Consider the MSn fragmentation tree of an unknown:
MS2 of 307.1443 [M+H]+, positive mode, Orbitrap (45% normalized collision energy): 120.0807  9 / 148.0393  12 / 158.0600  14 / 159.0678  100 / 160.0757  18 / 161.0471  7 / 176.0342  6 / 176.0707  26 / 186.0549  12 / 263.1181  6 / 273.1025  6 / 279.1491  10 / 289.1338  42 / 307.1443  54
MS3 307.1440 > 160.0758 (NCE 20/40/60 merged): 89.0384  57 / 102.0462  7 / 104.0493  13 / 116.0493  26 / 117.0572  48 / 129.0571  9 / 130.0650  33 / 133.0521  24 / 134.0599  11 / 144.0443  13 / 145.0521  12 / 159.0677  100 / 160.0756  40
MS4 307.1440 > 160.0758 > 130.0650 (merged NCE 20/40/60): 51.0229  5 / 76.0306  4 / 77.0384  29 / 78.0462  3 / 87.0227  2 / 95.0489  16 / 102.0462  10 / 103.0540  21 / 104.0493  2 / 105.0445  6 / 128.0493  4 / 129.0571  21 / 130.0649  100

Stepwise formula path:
C19H19N2O2+ -(C9H9NO)-> C10H10NO+ -(CH2O)-> C9H8N+
State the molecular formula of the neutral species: C19H18N2O2
Elucidated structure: CCc1ccccc1NC(=O)c1ccnc2ccc(OC)cc12
